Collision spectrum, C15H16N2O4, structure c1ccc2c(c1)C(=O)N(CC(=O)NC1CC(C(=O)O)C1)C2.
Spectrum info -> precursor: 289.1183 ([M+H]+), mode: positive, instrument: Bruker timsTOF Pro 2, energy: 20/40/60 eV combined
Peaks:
# INTENSE, above 30% of base peak
146.0609
# MODERATE, 5-30%
91.0549 174.0559
# FAINT, below 5%
119.0497 271.1084 289.1187
Collision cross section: 167.7
